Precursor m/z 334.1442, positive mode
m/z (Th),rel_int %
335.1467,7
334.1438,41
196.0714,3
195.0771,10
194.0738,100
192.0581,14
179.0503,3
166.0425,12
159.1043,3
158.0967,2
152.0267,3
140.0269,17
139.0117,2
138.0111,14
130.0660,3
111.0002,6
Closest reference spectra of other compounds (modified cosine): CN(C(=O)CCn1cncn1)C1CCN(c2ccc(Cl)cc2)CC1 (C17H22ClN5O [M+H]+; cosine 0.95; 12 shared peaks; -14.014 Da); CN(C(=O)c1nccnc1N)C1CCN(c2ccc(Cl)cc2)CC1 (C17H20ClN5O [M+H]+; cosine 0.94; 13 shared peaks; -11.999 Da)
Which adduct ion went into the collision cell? [M+H]+
Candidate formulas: C12H21FN5O3P (+1.0 ppm), C13H20F5NO3 (+1.8 ppm), C16H20ClN5O (+3.9 ppm), C11H26ClFN3O3P (-4.5 ppm); 55 CHNOPSFCl formulas within 10 ppm
Best-fit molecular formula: C16H20ClN5O
Annotated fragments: 194.0738 C11H13ClN+; 192.0581 C11H11ClN+; 166.0425 C9H9ClN+; 140.0269 C7H7ClN+; 138.0111 C7H5ClN+; 111.0002 C6H4Cl+
Structure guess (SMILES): CCn1cc(C(=O)NC2CCN(c3ccc(Cl)cc3)CC2)nn1
MS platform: Bruker timsTOF Pro 2
Collision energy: 20/40/60 eV combined
